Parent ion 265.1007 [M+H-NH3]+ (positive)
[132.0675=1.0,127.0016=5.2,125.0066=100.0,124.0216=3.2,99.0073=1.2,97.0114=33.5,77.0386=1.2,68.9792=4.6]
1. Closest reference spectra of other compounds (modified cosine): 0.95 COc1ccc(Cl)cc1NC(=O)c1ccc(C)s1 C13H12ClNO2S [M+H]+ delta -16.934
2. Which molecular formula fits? C13H19N3O2S
3. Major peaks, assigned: 125.0066 C6H5OS+, 124.0216 C6H6NS+, 97.0114 C5H5S+
4. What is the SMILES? Cc1ccc(C(=O)N2CCCCC2CNC(N)=O)s1
5. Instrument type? Bruker timsTOF Pro 2
6. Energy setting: 60 eV
7. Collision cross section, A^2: 157.0
